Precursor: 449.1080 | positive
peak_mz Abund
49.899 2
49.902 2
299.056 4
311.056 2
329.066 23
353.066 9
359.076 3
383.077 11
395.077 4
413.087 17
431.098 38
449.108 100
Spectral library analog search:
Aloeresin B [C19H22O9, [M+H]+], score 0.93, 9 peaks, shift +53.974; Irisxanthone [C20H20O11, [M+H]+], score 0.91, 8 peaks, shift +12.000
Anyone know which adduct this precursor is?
[M+H]+
Formula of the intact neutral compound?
C21H20O11
Ring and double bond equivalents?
12
Natural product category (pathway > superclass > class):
Shikimates and Phenylpropanoids / Flavonoids / Flavones
Report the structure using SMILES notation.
Oc1cc(-c2cc(=O)c3c(O)cc(O)c(C4OC(CO)C(O)C(O)C4O)c3o2)ccc1O
Identity:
Orientin
Instrument:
Orbitrap ID-X
Collision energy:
NCE 20
